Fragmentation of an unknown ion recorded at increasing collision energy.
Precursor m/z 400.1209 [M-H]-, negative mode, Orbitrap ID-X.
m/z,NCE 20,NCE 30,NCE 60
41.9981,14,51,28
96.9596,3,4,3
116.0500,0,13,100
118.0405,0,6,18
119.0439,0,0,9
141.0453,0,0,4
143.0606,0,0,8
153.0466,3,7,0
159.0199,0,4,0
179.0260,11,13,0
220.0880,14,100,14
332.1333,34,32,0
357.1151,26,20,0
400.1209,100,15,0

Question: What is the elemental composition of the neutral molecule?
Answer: C22H16FN5O2
Question: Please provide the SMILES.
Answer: NC(=O)c1cc(NC(=O)c2cn(-c3ccccc3)nc2-c2ccncc2)ccc1F
